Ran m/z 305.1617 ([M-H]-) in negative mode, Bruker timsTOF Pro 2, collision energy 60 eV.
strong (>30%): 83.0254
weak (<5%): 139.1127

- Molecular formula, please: C15H22N4O3
- Assign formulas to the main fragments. 83.0254 C3H3N2O-
- What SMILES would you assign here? Cc1nc(CNC(=O)C2CN(C(=O)C3CCCCC3)C2)no1
